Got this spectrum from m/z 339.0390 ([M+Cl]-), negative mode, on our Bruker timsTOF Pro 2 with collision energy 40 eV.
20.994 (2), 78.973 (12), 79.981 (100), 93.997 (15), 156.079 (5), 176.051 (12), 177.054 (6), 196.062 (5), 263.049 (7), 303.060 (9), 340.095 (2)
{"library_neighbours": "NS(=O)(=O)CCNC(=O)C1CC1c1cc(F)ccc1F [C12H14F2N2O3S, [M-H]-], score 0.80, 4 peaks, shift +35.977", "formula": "C12H14F2N2O3S", "fragments": "303.060 C12H13F2N2O3S-, 176.051 C10H7FNO-, 93.997 CH4NO2S-, 79.981 H2NO2S-, 78.973 HNO2S-", "groups": "amide, sulfonamide, benzene ring, aryl fluoride", "smiles": "NS(=O)(=O)CCNC(=O)C1CC1c1cccc(F)c1F"}
